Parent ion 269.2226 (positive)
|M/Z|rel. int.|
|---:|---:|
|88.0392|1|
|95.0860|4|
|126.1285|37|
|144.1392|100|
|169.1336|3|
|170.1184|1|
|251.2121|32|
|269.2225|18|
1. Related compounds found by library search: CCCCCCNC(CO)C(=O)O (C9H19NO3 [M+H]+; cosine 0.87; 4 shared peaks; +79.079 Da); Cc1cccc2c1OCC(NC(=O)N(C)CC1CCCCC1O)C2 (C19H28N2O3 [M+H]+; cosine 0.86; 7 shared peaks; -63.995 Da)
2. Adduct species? [M+H]+
3. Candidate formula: C15H28N2O2
4. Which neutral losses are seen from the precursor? H2O (water) to 251.2121
5. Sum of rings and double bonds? 3
6. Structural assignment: CC(NC(=O)N(C)CC1CCCCC1O)C1CCC1
7. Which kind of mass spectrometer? Bruker timsTOF Pro 2
8. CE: 20 eV
9. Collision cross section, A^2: 168.1
